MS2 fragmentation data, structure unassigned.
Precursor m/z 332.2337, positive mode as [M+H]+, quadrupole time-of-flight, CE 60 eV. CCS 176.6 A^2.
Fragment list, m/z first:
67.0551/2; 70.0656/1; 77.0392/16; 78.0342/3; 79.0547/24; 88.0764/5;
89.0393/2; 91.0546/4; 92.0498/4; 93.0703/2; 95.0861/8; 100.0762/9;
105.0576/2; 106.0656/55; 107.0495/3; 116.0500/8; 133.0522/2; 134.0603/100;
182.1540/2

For [M+H]+ the neutral molecule weighs 332.2337 - 1.0073 = 331.2264.
10 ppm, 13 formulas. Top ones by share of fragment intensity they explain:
C19H29N3O2 +1.3 ppm, 100%
C14H30ClN7 +3.9 ppm, 56%
C12H26FN9O +6.0 ppm, 57%
Note: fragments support C19H29N3O2 best. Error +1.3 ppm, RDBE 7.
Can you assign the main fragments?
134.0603 C8H8NO+, loss of C11H22N2O
116.0500 C8H6N+, loss of C11H24N2O2
106.0656 C7H8N+, loss of C12H22N2O2
100.0762 C5H10NO+, loss of C14H20N2O; methylene-morpholinium
95.0861 C7H11+, loss of C12H19N3O2
79.0547 C6H7+, loss of C13H23N3O2
77.0392 C6H5+, loss of C13H25N3O2; phenyl
For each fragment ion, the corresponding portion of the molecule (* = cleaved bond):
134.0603 *Cc1cccc(C(N)=O)c1
116.0500 *CNCc1cccc(*)c1
106.0656 *NCc1cccc(*)c1
95.0861 *CC1(*)CCCCC1
This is 3-[({[1-(morpholin-4-yl)cyclohexyl]methyl}amino)methyl]benzamide (C19H29N3O2): NC(=O)c1cccc(CNCC2(N3CCOCC3)CCCCC2)c1
